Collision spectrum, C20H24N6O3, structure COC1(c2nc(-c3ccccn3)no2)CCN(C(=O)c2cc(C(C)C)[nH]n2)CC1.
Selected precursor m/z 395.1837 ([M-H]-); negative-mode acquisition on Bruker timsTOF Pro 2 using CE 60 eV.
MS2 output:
109.0775:999 118.0410:796 178.0995:182 184.0895:172 121.0394:163 148.0510:144 189.1036:136 200.0838:134 103.0315:129 123.0563:123 96.0468:112 152.0831:104 81.0465:101 80.0510:93 106.0295:90 172.0520:83
Ion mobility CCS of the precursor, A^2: 209.7
